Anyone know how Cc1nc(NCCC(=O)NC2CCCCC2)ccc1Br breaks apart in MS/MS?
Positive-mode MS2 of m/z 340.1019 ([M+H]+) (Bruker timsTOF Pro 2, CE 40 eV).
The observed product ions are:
	[72.045,3] <C3H6NO+>
	[154.123,10] <C9H16NO+>
	[169.961,6] <C6H5BrN+>
	[186.987,54] <C6H8BrN2+>
	[198.987,100] <C7H8BrN2+>
